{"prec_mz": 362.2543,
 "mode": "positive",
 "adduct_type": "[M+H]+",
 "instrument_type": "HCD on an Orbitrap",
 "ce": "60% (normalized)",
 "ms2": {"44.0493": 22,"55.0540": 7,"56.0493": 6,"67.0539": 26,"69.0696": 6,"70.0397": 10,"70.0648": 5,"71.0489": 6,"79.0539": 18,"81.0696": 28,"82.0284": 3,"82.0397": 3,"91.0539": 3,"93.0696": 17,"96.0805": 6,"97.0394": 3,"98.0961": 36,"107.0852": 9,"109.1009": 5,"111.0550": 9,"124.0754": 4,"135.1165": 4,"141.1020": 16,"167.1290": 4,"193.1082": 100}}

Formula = C19H31N5O2
Smiles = O=C(NC1CCOC2(CCCCC2)C1)N1CCCC(Cn2ccnn2)C1
Name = N-{1-oxaspiro[5.5]undecan-4-yl}-3-[(1H-1,2,3-triazol-1-yl)methyl]piperidine-1-carboxamide
